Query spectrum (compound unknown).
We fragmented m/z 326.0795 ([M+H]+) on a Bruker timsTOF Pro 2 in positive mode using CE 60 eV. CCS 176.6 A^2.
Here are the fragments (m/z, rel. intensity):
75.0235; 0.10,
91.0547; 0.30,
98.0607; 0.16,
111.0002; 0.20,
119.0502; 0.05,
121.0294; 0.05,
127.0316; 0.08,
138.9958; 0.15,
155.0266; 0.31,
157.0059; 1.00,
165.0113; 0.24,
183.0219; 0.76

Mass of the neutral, [M+H]+ basis: 326.0795 - 1.0073 = 325.0722 Da
Elemental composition C15H16ClNO5 (+1.6 ppm, RDBE 8), picked from 76 formulas within 10 ppm.
Top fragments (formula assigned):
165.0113 C9H6ClO+, loss of C6H11NO4
157.0059 C7H6ClO2+, loss of C8H11NO3
155.0266 C8H8ClO+, loss of C7H9NO4
138.9958 C7H4ClO+, loss of C8H13NO4
111.0002 C6H4Cl+, loss of C9H13NO5
98.0607 C5H8NO+, loss of C10H9ClO4
91.0547 C7H7+, loss of C8H10ClNO5; benzyl/tropylium
Taken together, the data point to 1-[2-(8-chloro-2,3-dihydro-1,4-benzodioxin-6-yl)acetyl]pyrrolidine-3-carboxylic acid (C15H16ClNO5; c12c(Cl)cc(CC(=O)N3CCC(C(=O)O)C3)cc1OCCO2).
